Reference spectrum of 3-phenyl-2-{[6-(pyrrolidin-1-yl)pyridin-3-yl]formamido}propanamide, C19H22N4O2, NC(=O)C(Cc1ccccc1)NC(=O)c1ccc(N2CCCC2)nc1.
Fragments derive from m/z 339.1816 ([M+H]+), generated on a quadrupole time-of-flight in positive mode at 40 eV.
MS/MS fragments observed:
[294.1610,999] "C18H20N3O+", [292.1453,53] "C18H18N3O+", [267.1503,32], [252.1134,55] "C15H14N3O+"
[203.1063,73], [175.0873,329] "C10H11N2O+", [148.1000,72] "C9H12N2+", [147.0924,25] "C9H11N2+"
CCS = 190.9
